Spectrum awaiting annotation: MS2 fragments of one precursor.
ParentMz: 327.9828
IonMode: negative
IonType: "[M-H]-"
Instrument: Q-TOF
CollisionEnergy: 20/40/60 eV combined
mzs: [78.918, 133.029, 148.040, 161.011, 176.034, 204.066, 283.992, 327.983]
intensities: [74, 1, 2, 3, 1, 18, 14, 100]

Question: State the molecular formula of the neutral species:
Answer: C12H12BrNO5
Question: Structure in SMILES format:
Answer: c1c(C(=O)NC(C)C(=O)O)cc2c(c1Br)OCCO2
